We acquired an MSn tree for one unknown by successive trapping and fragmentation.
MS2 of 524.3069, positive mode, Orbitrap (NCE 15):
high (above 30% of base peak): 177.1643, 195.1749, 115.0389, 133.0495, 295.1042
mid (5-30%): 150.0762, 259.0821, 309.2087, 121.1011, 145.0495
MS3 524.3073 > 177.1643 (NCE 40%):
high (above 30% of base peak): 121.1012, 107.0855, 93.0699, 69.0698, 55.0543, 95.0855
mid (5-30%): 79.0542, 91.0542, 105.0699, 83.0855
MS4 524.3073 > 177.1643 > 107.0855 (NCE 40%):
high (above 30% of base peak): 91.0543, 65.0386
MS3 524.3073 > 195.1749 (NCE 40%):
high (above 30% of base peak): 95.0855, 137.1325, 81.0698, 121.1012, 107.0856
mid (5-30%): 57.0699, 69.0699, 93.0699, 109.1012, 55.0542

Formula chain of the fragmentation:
C24H46NO11+ -(C11H25NO11)-> C13H21+ -(C5H10)-> C8H11+
C24H46NO11+ -(C11H23NO10)-> C13H23O+
Ionized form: [M+NH4]+. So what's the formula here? C24H42O11. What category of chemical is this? Prenol lipids / Terpene glycosides. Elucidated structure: CC(O)C=CC1C(C)CC(OC2OC(COC3OCC(O)(CO)C3O)C(O)C(O)C2O)CC1(C)C.
